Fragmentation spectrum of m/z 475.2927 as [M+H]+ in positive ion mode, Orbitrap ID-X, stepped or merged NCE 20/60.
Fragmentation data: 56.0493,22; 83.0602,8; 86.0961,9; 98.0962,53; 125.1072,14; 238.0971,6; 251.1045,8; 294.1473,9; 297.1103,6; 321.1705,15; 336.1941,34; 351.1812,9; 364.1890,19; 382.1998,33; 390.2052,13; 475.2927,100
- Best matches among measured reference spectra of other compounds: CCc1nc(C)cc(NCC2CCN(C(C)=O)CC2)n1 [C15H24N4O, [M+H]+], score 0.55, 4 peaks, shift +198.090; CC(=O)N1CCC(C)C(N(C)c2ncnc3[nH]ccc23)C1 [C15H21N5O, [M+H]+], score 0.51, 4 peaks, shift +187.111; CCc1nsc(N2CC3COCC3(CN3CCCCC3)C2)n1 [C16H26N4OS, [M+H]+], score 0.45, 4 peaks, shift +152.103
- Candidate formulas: C26H34N8O (-0.3 ppm), C20H41F3N4O3S (+0.6 ppm), C17H43ClN8O3S (-2.8 ppm), C22H42N4O5S (-4.6 ppm), C27H42ClF3O (-4.6 ppm); 57 CHNOPSFCl formulas within 5 ppm
- Identify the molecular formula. C26H34N8O
- Substructure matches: lactam, tertiary amine, pyridine, piperazine, pyrimidine
- Output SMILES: CC(C)N1CCN(c2ccc(Nc3ncc4cc5n(c4n3)C3(CCCCC3)CNC5=O)nc2)CC1
- Proper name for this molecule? Lerociclib
